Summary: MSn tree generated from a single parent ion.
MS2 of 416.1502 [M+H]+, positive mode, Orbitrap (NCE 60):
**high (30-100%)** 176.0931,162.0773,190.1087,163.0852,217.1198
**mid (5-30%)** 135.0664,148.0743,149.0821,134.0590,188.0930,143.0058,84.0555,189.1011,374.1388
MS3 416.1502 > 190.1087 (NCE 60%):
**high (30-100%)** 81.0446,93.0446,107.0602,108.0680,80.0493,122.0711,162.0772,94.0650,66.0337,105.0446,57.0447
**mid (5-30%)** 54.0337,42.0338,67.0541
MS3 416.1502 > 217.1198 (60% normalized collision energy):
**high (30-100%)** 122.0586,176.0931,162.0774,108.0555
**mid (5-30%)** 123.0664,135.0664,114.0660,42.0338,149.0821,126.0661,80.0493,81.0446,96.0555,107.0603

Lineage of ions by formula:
C18H22N7O3S+ -(C9H10N2O3S)-> C9H12N5+
C18H22N7O3S+ -(C8H9NO3S)-> C10H13N6+
Chemical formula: C18H21N7O3S
SMILES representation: CC(=O)Nc1ccc(S(=O)(=O)N2CCN(c3cnn4c(C)nnc4c3)CC2)cc1
Name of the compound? N-{4-[(4-{3-METHYL-[1,2,4]TRIAZOLO[4,3-B]PYRIDAZIN-7-YL}PIPERAZIN-1-YL)SULFONYL]PHENYL}ACETAMIDE
